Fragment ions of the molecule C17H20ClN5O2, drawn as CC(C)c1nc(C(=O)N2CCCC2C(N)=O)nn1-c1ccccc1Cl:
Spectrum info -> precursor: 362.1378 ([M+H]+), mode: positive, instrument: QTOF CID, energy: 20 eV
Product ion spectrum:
TALL (over 30%): 317.1179
MEDIUM (5 to 30%): 248.0596, 345.1123, 362.1380
